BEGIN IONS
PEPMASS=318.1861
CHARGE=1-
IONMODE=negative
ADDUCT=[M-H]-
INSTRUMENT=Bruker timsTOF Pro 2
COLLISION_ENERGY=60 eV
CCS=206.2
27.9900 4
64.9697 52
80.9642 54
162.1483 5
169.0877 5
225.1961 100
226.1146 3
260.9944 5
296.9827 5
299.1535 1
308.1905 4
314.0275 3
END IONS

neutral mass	319.1930
candidate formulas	C14H29N3O3S (+1.3 ppm), C15H22FN7 (+4.1 ppm), C19H26FNO2 (-4.3 ppm); 15 CHNOPSFCl formulas within 10 ppm
formula	C14H29N3O3S
smiles	CCC(C)(C)C1CCC(NC(=O)CNS(=O)(=O)NC)CC1
